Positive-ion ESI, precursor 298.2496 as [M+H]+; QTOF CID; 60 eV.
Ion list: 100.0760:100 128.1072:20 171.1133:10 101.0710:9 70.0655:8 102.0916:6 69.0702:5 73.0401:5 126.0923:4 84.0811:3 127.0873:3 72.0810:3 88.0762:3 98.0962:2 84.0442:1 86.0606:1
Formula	C16H31N3O2
Smiles	C(C)C1CCC(NC(=O)NCCCN2CCOCC2)CC1
